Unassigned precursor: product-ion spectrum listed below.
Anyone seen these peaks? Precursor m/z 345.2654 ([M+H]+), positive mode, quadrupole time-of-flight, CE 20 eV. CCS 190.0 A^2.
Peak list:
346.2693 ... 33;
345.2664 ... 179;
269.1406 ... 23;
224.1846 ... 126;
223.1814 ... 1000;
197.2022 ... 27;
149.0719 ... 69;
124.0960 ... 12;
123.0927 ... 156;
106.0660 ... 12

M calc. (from [M+H]+): 345.2654 - 1.0073 = 344.2581 Da
10 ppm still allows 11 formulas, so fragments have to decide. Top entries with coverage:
C20H32N4O +1.5 ppm, 87%
C17H33FN4O2 -1.8 ppm, 81%
C13H29FN10 +6.0 ppm, 82%
The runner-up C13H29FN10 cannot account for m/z 149.0719, which C20H32N4O explains as C8H9N2O+.
With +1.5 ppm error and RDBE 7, C20H32N4O fits the fragments better than the alternatives.
Product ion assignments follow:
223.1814 C13H23N2O+, loss of C7H10N2
149.0719 C8H9N2O+, loss of C12H24N2
123.0927 C7H11N2+, loss of C13H22N2O
Portions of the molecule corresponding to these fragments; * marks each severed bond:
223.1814 *C(=O)NC1CCN(CC2CCCCC2)CC1
149.0719 *C(=O)NCc1ncccc1C
123.0927 *NCc1ncccc1C
Output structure Cc1cccnc1CNC(=O)NC1CCN(CC2CCCCC2)CC1, formula C20H32N4O.
